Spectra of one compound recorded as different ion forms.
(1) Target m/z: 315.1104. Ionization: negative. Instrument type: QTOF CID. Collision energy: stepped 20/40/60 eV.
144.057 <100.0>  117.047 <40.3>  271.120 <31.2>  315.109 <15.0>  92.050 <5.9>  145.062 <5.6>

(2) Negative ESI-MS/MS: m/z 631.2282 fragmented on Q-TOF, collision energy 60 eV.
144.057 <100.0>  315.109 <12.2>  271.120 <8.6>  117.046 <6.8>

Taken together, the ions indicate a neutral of 316.1177 from 315.1104 as [M-H]-, 316.1177 from 631.2282 as [2M-H]-.
What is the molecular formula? C15H16N4O4
Main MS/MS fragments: from the [2M-H]- precursor, 315.109 C15H15N4O4-, 271.120 C14H15N4O2-, 144.057 C8H6N3-
Please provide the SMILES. c1cccc(-n2cnc(C(=O)N3CCOCC3CC(=O)O)n2)c1
